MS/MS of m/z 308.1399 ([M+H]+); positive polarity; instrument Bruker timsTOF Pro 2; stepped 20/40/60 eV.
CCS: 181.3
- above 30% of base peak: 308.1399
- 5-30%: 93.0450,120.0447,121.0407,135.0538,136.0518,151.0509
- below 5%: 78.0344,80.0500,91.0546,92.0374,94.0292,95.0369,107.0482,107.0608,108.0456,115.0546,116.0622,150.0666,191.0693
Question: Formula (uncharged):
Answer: C18H17N3O2
Question: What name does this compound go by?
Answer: 3-methoxy-4-(5-{[(1S,2R)-2-phenylcyclopropyl]methyl}-1,2,4-oxadiazol-3-yl)pyridine
Question: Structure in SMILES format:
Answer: COc1cnccc1-c1noc(CC2CC2c2ccccc2)n1
